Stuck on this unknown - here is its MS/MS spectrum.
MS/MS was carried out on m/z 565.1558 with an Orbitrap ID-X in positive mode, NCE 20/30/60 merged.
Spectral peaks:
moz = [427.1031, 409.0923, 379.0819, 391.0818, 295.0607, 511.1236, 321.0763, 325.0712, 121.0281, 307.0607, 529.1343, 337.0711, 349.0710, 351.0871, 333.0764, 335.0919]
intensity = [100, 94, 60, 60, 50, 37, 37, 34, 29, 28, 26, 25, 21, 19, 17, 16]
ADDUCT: [M+H]+
FORMULA: C26H28O14
SMILES: O=c1cc(-c2ccc(O)cc2)oc2c(C3OCC(O)C(O)C3O)c(O)c(C3OC(CO)C(O)C(O)C3O)c(O)c12
NAME: Schaftoside
